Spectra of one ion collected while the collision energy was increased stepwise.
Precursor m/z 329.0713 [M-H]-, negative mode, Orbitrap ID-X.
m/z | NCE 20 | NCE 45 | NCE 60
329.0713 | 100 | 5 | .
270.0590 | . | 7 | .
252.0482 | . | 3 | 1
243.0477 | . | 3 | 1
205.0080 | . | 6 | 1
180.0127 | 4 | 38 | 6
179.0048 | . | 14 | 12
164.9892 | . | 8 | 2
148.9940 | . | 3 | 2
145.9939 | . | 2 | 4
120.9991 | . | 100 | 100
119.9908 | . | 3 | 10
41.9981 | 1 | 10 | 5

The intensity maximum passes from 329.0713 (C15H13N4O3S-) at low energy to 120.9991 (C6H3NS-) at high energy.
Question: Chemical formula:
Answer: C15H14N4O3S
Question: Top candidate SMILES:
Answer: COC(=O)c1cc2[nH]c(C(=O)N3Cc4cnn(C)c4C3)cc2s1
